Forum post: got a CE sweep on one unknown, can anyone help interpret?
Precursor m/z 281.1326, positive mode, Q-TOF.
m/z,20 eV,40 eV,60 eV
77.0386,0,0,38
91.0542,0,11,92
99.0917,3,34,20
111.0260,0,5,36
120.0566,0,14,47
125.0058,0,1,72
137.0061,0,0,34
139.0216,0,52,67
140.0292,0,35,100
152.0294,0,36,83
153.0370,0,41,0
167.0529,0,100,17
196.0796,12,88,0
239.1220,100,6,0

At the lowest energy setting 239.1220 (C12H19N2OS+) is the base peak; at the highest, 140.0292 (C7H8OS+) is.
{"adduct": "[M+H]+", "fragments": "239.1220 C12H19N2OS+; 196.0796 C10H14NOS+; 167.0529 C9H11OS+; 153.0370 C8H9OS+; 152.0294 C8H8OS+; 140.0292 C7H8OS+; 139.0216 C7H7OS+; 137.0061 C7H5OS+", "formula": "C14H20N2O2S", "smiles": "CSc1ccc(OCCN2CCNC(=O)CC2)cc1"}
